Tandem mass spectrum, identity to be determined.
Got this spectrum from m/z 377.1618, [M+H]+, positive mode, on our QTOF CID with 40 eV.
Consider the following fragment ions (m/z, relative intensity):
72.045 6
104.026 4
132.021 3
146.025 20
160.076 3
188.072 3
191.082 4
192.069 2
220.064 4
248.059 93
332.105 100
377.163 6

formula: C21H20N4O3
name: 4-{5-[4-(cyclopropylcarbamoyl)phenyl]-1,2,4-oxadiazol-3-yl}-N,N-dimethylbenzamide
smiles: c1cc(C(=O)NC2CC2)ccc1-c1nc(-c2ccc(C(=O)N(C)C)cc2)no1
